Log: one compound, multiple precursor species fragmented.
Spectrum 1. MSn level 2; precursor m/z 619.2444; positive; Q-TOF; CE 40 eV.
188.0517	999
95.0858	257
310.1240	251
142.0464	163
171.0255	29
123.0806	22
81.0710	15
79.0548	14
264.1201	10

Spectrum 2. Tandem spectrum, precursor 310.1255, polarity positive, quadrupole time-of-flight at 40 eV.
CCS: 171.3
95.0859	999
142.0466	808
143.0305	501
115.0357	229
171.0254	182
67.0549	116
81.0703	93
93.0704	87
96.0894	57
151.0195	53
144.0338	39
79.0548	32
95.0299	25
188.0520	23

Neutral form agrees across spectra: 309.1186 from 619.2444 as [2M+H]+, 309.1182 from 310.1255 as [M+H]+.
1. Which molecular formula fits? C16H17F2NO3
2. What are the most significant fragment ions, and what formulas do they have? from the [M+H]+ precursor, 171.0254 C8H5F2O2+; 143.0305 C7H5F2O+; 142.0466 C7H6F2N+; 115.0357 C6H5F2+; 95.0859 C7H11+
3. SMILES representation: O=C(CC1=CCCCC1)NC(C(=O)O)c1cc(F)ccc1F
4. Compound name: 2-[2-(cyclohex-1-en-1-yl)acetamido]-2-(2,5-difluorophenyl)acetic acid
